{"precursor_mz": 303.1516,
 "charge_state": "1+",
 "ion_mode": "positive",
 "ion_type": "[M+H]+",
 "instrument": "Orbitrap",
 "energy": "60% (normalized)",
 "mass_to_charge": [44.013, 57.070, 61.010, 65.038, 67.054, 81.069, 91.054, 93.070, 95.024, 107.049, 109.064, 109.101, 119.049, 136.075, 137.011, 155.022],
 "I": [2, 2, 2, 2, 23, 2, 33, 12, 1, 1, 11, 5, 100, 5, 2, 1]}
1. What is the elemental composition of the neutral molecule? C17H22N2OS
2. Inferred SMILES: c1cccc(C)c1C(=O)NC(=S)NCCC1=CCCCC1
